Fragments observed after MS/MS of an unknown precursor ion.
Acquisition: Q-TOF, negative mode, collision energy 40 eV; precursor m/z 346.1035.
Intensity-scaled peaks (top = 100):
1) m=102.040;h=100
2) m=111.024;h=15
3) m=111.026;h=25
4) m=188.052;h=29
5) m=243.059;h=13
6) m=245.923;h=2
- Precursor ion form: [M-H]-
- Give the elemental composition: C17H18FN3O2S
- Structure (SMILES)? O=C(NCc1ccc(Oc2ccc(F)cc2)nc1)N1CCSCC1
